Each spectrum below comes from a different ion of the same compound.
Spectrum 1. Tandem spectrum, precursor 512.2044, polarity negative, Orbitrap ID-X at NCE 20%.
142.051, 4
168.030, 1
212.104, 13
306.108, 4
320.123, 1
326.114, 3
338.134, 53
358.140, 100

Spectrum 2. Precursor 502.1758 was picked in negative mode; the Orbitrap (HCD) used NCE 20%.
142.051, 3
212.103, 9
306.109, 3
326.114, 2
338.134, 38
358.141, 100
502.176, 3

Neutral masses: 467.2062 from 512.2044 as [M+HCOO]-, 467.2064 from 502.1758 as [M+Cl]-.
Question: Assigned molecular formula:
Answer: C22H30FN3O7
Question: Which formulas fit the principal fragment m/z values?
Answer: from the [M+Cl]- precursor, 358.141 C18H20N3O5-, 338.134 C15H20N3O6-, 212.103 C9H14N3O3-
Question: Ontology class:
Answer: Organic acids and derivatives > Peptidomimetics > Hybrid peptides
Question: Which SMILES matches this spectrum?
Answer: COC(=O)CC(NC(=O)C(C)NC(=O)C(NC(=O)OCc1ccccc1)C(C)C)C(=O)CF
